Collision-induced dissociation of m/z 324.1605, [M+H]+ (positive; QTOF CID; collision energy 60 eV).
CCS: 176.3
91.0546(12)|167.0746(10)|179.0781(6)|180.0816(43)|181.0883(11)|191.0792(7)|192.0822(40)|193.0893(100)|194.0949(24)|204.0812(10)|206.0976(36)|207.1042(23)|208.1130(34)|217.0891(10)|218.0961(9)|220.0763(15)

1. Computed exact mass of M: 323.1521
2. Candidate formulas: C10H22FN7O2S (-2.3 ppm), C20H21NO3 (+3.3 ppm), C18H18FN5 (-4.3 ppm), C12H25N3O5S (+5.4 ppm); 31 CHNOPSFCl formulas within 10 ppm
3. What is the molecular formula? C20H21NO3
4. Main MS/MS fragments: 220.0763 C15H10NO+; 208.1130 C15H14N+; 207.1042 C15H13N+; 206.0976 C15H12N+; 193.0893 C14H11N+; 192.0822 C14H10N+; 180.0816 C13H10N+; 91.0546 C7H7+
5. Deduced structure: CC(C)C(=O)OCC(=O)N1c2ccccc2CCc2ccccc21
